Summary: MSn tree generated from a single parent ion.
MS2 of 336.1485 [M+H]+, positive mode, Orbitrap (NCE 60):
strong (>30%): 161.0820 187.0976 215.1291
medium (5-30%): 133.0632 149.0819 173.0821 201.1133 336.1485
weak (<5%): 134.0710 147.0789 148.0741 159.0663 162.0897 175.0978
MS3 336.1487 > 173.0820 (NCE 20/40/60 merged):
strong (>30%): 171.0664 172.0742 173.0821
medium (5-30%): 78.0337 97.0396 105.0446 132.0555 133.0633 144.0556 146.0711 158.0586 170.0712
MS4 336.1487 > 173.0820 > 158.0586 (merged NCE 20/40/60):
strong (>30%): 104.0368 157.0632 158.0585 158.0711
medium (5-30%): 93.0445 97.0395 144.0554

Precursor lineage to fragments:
C15H22N5O2S+ -(C6H13NO2S)-> C9H9N4+ -(CH3)-> C8H6N4+
Determine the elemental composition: C15H21N5O2S. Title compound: N-(1-{3-methyl-3H-imidazo[4,5-b]pyridin-2-yl}piperidin-3-yl)cyclopropanesulfonamide. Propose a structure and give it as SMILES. Cn1c(N2CCCC(NS(=O)(=O)C3CC3)C2)nc2cccnc21.
